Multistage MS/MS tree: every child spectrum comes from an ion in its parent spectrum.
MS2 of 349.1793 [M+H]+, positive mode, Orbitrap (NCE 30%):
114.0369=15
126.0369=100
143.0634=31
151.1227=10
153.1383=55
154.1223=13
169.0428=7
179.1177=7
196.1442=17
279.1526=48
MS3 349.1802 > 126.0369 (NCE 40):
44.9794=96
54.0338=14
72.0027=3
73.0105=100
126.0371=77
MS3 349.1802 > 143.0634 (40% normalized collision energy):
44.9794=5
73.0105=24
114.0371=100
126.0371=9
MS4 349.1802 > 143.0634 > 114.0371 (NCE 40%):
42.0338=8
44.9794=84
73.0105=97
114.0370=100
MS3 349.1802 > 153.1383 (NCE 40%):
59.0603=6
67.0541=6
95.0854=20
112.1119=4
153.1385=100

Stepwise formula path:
C16H25N6OS+ -(C10H17N5O)-> C6H8NS+
C16H25N6OS+ -(C10H14N4O)-> C6H11N2S+ -(CH3N)-> C5H8NS+
1. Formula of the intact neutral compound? C16H24N6OS
2. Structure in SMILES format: C(=O)(CC1(Cn2cnnn2)CCCCC1)NCCc1nc(C)cs1
